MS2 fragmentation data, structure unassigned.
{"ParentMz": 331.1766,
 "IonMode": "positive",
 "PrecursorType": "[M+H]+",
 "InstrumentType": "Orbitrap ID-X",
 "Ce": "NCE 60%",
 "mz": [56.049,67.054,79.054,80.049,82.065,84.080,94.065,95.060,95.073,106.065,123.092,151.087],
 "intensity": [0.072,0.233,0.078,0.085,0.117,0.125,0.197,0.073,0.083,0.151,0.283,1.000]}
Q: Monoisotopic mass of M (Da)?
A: 330.1692
Q: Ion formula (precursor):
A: C17H23N4O3+
Q: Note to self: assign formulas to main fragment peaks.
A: 151.087 C8H11N2O+, 123.092 C7H11N2+, 106.065 C7H8N+, 94.065 C6H8N+, 67.054 C5H7+
Q: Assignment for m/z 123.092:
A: C7H11N2+
Q: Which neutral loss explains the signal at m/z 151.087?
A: C9H12N2O2
Q: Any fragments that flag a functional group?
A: 84.080 = tetrahydropyridinium (piperidine type)
Q: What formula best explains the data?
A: C17H22N4O3
Q: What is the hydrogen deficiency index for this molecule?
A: 9
Q: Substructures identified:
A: methoxy, aniline nitrogen, urea, benzene ring, piperidine
Q: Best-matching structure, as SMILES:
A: o1nc(C2CCN(C(=O)Nc3cc(C)ccc3OC)CC2)cc1N
Q: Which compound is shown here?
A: 4-(5-AMINO-1,2-OXAZOL-3-YL)-N-(2-METHOXY-5-METHYLPHENYL)PIPERIDINE-1-CARBOXAMIDE
